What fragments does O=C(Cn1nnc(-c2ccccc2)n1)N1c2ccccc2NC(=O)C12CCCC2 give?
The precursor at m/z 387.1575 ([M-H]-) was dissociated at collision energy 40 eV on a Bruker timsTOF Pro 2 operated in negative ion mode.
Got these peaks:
strong (>30%): 183.0930 [C12H11N2-] 201.1039 [C12H13N2O-]
medium (5-30%): 193.0773 [C13H9N2-] 185.0474 [C9H5N4O-] 225.1037 [C14H13N2O-] 117.0465 [C7H5N2-] 133.0410 [C7H5N2O-] 181.0774 [C12H9N2-]
Collision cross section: 197.7
